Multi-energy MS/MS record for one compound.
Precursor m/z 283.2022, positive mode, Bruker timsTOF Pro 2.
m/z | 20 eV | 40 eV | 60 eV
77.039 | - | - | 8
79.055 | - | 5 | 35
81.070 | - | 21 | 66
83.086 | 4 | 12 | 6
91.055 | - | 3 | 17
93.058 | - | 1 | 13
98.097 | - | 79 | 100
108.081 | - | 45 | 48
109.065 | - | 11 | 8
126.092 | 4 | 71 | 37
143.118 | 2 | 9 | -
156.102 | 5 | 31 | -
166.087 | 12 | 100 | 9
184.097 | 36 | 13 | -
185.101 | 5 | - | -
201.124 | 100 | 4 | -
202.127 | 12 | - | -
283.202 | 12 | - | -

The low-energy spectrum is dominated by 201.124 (C9H17N2O3+), the high-energy spectrum by 98.097 (C6H12N+).
Adduct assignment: [M+H]+. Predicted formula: C15H26N2O3. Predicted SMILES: CC1CCC(C(N)=O)CN1C(=O)COC1CCCCC1.
